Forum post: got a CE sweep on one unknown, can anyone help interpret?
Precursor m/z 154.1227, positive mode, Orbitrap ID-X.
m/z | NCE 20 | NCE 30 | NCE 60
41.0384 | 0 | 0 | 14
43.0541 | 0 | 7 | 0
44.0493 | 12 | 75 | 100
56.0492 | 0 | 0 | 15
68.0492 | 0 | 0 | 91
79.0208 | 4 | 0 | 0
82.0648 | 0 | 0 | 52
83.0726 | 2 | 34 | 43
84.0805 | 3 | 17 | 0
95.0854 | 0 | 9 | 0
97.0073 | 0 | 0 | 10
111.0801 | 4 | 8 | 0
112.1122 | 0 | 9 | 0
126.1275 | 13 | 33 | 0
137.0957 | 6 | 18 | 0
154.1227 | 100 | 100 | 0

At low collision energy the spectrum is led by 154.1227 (C9H16NO+); at high energy, 44.0493 (C2H6N+) takes over.
Ionized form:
[M+H-H2O]+
Which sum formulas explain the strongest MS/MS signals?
137.0957 C9H13O+; 126.1275 C8H16N+; 84.0805 C5H10N+; 83.0726 C5H9N+; 82.0648 C5H8N+; 68.0492 C4H6N+; 56.0492 C3H6N+; 44.0493 C2H6N+
What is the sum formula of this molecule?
C9H17NO2
What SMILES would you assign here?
C(=O)(O)C(C)(C)C1CCCNC1
